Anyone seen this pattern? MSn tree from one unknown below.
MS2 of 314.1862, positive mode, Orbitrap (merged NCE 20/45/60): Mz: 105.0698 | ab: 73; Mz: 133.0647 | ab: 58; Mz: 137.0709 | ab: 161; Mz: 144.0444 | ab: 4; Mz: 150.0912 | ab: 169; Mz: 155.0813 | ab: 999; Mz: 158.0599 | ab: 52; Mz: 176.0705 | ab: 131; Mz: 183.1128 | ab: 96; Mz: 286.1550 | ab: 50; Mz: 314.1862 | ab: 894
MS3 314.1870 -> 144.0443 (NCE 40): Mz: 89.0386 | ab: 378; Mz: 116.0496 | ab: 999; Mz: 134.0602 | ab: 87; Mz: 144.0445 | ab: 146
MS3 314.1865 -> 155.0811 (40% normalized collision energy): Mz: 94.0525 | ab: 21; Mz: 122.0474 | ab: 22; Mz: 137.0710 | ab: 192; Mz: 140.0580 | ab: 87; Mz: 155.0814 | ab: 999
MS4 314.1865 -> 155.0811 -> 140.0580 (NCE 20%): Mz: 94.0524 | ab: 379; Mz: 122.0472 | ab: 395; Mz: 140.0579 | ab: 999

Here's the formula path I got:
C18H24N3O2+ -(C9H18N2O)-> C9H6NO+
What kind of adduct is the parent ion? [M+H]+. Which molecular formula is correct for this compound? C18H23N3O2. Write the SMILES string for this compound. CCn1nc(C(C)C)cc1C(=O)N1CCc2ccc(O)cc2C1.
